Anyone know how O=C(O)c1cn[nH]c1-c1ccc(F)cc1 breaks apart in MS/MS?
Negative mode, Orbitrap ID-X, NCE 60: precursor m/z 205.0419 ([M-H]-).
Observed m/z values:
40.0188:33 65.0140:39 100.0188:3 111.0247:5 113.0394:41 120.0252:3 133.0456:76 161.0517:100
